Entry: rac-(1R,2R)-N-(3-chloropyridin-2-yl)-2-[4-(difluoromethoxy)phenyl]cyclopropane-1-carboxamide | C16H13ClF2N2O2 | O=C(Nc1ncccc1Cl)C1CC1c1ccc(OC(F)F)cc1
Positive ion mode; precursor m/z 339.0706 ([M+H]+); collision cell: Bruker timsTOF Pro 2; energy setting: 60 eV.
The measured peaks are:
[76.018,6] <C5H2N+>
[77.039,3] <C6H5+>
[79.054,4] <C6H7+>
[89.039,5] <C7H5+>
[93.045,23] <C5H5N2+>
[94.053,10] <C5H6N2+>
[103.054,4] <C8H7+>
[105.070,35] <C8H9+>
[111.995,36] <C5H3ClN+>
[115.054,100] <C9H7+>
[129.022,97] <C5H6ClN2+>
[133.065,56] <C9H9O+>
[142.041,6]
[143.050,56]
[161.060,15] <C10H9O2+>
[193.046,3] <C11H7F2O+>
Ion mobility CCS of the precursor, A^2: 181.5
